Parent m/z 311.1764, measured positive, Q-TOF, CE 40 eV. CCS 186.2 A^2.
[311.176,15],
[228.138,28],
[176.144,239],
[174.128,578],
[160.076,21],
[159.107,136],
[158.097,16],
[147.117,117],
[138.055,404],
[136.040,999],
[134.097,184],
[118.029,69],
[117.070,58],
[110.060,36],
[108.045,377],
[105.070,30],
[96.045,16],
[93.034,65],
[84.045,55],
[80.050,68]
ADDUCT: [M+H]+
FORMULA: C19H22N2O2
PRECURSOR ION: C19H23N2O2+
FRAGMENTS: 176.144 C12H18N+; 174.128 C12H16N+; 138.055 C7H8NO2+; 136.040 C7H6NO2+; 108.045 C6H6NO+
GROUPS: amide; benzene ring; pyridine
SMILES: Cc1nc(O)ccc1C(=O)N1CCc2cc(C(C)C)ccc2C1
